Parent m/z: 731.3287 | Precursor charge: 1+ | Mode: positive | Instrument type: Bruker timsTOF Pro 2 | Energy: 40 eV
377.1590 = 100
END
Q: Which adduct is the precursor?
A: [2M+Na]+
Q: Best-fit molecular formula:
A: C19H22N4O3
Q: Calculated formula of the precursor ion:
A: C38H44N8NaO6+
